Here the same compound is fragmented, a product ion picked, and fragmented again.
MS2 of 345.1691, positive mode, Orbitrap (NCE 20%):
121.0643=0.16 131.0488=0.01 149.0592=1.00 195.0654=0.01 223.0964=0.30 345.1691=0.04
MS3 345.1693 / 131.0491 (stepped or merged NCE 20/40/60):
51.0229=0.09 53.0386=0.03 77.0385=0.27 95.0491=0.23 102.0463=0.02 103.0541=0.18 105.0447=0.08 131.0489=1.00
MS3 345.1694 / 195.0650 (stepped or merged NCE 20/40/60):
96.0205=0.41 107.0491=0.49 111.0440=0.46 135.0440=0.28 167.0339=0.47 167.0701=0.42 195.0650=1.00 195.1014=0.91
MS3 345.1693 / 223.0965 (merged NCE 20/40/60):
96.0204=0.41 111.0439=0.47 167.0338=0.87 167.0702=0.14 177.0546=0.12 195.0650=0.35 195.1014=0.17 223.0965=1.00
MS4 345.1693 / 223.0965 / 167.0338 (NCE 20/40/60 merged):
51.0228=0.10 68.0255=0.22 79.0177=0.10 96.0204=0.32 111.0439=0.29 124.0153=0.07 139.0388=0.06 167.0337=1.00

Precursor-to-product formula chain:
C20H25O5+, minus C11H18O4 gives C9H7O+
C20H25O5+, minus C10H14O gives C10H11O4+
C20H25O5+, minus C8H10O gives C12H15O4+, minus C4H8 gives C8H7O4+
Precursor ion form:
[M+H]+
Empirical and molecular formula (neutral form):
C20H24O5
Any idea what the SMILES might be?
CCOc1cc(C(=O)c2ccccc2OCC)c(OCC)cc1OC
